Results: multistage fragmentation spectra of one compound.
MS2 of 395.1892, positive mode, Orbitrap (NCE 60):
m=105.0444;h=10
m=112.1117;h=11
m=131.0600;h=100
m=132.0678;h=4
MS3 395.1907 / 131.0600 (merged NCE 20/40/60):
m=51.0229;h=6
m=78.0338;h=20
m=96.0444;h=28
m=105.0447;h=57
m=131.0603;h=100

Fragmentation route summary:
C22H27N4OS+, minus C14H20N2OS gives C8H7N2+
Question: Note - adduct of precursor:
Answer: [M+H]+
Question: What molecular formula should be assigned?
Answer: C22H26N4OS
Question: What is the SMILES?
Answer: CN1CCC(CNC(=O)c2ccccc2SCc2cn3ccccc3n2)CC1
